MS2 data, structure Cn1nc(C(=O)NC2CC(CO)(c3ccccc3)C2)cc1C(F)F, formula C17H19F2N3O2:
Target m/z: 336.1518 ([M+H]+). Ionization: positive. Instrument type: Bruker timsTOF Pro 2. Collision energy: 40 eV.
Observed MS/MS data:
77.039 ... 6% | 91.055 ... 100% | 105.034 ... 15% | 115.055 ... 4% | 117.070 ... 3% | 127.055 ... 3% | 128.062 ... 20% | 131.086 ... 5% |
143.086 ... 14% | 159.037 ... 99%
CCS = 177.1
